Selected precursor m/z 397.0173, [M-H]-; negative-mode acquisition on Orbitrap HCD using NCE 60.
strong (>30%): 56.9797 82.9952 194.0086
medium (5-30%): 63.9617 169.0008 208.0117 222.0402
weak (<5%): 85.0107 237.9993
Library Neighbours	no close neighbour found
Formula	C16H18N2O2S4
Precursor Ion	C16H17N2O2S4-
Smiles	s1cc(CC)nc1-c1ccc(S(=O)(=O)NC(CC)c2cccs2)s1
Name	5-(4-ETHYL-1,3-THIAZOL-2-YL)-N-[1-(THIOPHEN-2-YL)PROPYL]THIOPHENE-2-SULFONAMIDE
